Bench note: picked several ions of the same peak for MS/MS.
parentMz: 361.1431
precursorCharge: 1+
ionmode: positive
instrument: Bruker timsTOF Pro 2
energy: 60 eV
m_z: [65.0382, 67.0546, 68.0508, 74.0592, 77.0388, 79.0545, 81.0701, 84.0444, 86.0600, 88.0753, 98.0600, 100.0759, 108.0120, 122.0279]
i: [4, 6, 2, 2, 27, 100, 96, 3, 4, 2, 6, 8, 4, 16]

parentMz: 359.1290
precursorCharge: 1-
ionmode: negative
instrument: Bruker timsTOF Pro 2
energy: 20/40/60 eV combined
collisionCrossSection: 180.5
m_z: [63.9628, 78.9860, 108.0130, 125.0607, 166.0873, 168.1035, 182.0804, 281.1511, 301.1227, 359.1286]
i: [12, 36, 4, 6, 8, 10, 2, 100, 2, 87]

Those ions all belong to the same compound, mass 360.1358 from 361.1431 as [M+H]+; 360.1363 from 359.1290 as [M-H]-.
{"formula": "C15H24N2O6S", "fragments": "from the [M-H]- precursor, 281.1511 C14H21N2O4-, 168.1035 C9H14NO2-, 166.0873 C9H12NO2-, 78.9860 CH3O2S-, 63.9628 O2S-", "smiles": "CS(=O)(=O)N(CC(=O)O)CC1CN(C(=O)C2CC2C2CC2)CCO1"}
